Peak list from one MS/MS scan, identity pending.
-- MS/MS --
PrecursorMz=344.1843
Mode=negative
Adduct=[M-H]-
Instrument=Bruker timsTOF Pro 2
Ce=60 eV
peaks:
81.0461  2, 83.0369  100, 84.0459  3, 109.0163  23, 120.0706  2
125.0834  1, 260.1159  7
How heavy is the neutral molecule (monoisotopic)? 345.1913. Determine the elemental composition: C16H23N7O2. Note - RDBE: 9. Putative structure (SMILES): CC(C)n1ncnc1NC(=O)C1CCC(=O)N(C)C1c1nccn1C.
